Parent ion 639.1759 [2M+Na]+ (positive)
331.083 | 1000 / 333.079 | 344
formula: C15H17ClN2O3
instrument: Bruker timsTOF Pro 2
collision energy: 20 eV
ccs: 243.4
